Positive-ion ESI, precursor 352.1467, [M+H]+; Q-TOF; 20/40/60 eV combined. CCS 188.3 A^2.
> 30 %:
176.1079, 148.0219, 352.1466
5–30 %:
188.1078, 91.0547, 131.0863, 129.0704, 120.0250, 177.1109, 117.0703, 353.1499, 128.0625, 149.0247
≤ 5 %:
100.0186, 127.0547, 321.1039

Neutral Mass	351.1383
Precursor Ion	C20H19FN3O2+
Fragments	148.0219 C8H3FNO+, 129.0704 C10H9+, 91.0547 C7H7+
Diagnostic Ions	91.0547 = benzyl/tropylium
Formula	C20H18FN3O2
Rdbe	13
Groups	amide, lactam, nitrile, benzene ring, aryl fluoride
Smiles	CN1C(=O)CC(CNC(=O)c2ccc(F)c(C#N)c2)C1c1ccccc1
